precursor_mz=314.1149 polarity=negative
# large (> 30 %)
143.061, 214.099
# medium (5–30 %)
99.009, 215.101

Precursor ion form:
[M-H]-
Possible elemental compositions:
C16H17N3O4 (+0.9 ppm), C14H19F2N3OS (+1.5 ppm), C11H26ClN3OS2 (+5.1 ppm), C14H16F3N3O2 (+8.6 ppm); 44 CHNOPSFCl formulas within 10 ppm
Molecular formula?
C16H17N3O4
Major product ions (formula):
214.099 C12H12N3O-; 143.061 C9H7N2-; 99.009 C4H3O3-
Any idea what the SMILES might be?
CCNC(=O)c1cc(NC(=O)CCC(=O)O)nc2ccccc12
Which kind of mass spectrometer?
Bruker timsTOF Pro 2
Collision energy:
stepped 20/40/60 eV
Collision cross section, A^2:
183.9
